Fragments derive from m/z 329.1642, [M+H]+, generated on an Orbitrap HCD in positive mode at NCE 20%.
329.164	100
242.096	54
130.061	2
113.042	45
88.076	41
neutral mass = 328.1569
formula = C14H24N4O3S
fragments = 242.096 C10H16N3O2S+; 113.042 C6H9S+; 88.076 C4H10NO+
rdbe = 5
groups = imide, tertiary amine, urea, thioether, morpholine
smiles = O=C1NCCN1C(=O)NCC1(N2CCOCC2)CCSCC1
